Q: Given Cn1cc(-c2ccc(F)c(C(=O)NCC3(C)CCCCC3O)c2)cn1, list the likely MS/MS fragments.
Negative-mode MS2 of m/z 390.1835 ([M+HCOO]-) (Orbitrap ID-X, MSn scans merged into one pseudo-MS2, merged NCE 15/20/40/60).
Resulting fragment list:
344.178:442[C19H23FN3O2-] 324.172:41[C19H22N3O2-] 175.067:38[C10H8FN2-] 168.103:209[C9H14NO2-] 155.061:49[C10H7N2-] 111.081:113[C7H11O-] 44.998:999 41.998:35[CNO-]
